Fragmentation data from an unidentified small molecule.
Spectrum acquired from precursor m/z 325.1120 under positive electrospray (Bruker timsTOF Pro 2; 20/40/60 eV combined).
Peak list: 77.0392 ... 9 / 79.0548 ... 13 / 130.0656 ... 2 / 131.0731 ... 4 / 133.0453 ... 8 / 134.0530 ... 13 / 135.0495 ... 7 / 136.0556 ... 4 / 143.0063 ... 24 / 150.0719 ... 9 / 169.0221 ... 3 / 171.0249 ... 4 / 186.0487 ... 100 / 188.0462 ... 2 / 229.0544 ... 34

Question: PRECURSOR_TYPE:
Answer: [M+H]+
Question: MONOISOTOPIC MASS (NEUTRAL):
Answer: 324.1041
Question: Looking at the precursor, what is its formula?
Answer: C16H19ClFN2O2+
Question: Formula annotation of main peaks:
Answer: 229.0544 C10H11ClFN2O+; 186.0487 C9H10ClFN+; 143.0063 C7H5ClF+; 134.0530 C9H7F+; 79.0548 C6H7+
Question: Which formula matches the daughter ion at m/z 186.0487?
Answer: C9H10ClFN+
Question: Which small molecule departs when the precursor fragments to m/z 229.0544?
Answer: C6H8O
Question: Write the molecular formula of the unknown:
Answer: C16H18ClFN2O2
Question: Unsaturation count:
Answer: 8
Question: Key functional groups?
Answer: alcohol, urea, benzene ring, aryl fluoride, aryl chloride
Question: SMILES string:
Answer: O=C(NC1C=CC(CO)C1)NC1CC1c1c(F)cccc1Cl
